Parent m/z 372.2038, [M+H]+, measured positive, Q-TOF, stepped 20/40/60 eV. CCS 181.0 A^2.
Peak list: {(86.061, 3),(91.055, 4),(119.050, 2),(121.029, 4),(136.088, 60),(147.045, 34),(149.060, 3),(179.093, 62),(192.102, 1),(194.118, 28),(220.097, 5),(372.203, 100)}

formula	C19H25N5O3
smiles	CCN(CC1COc2ccccc2O1)C(=O)NC1CCCn2nc(C)nc21
